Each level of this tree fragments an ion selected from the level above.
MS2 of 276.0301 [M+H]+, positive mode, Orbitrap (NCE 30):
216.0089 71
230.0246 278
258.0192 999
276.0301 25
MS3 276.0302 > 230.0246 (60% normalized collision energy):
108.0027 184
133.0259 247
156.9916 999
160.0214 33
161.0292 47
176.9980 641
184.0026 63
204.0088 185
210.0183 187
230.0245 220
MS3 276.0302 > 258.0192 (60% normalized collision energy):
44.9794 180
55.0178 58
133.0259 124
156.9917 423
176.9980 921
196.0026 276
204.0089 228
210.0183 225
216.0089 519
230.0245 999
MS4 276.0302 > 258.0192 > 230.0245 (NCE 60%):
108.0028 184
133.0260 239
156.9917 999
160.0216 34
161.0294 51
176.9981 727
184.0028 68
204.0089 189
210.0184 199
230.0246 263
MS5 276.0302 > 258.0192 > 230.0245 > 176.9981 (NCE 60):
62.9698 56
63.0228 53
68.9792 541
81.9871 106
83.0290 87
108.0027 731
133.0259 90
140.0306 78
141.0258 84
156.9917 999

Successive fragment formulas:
C11H9F3NO2S+ -(CH2O2)-> C10H7F3NS+
C11H9F3NO2S+ -(H2O)-> C11H7F3NOS+ -(CO)-> C10H7F3NS+ -(C3H3N)-> C7H4F3S+
Formula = C11H8F3NO2S
Smiles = O=C(O)CCc1nc2cc(C(F)(F)F)ccc2s1
